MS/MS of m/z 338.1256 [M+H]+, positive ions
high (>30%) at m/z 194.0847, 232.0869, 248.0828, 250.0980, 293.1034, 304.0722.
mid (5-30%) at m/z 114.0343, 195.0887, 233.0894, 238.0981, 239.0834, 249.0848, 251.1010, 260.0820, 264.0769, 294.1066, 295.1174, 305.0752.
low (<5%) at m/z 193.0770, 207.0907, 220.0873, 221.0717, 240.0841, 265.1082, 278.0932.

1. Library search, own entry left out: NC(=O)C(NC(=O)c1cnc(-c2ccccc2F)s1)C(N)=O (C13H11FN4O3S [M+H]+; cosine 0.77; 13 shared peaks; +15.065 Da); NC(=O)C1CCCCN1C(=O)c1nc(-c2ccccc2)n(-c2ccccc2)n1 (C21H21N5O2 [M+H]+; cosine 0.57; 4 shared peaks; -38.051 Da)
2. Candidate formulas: C17H15N5O3 (+2.5 ppm), C15H17F2N5S (+3.1 ppm), C12H21F2N5S2 (-6.9 ppm); 59 CHNOPSFCl formulas within 10 ppm
3. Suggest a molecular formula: C17H15N5O3
4. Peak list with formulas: 293.1034 C16H13N4O2+; 250.0980 C15H12N3O+; 248.0828 C15H10N3O+
5. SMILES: NC(=O)C(NC(=O)c1ccc(-n2cnc3ccccc32)cc1)C(N)=O
6. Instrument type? Bruker timsTOF Pro 2
7. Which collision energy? 40 eV
8. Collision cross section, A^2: 189.5
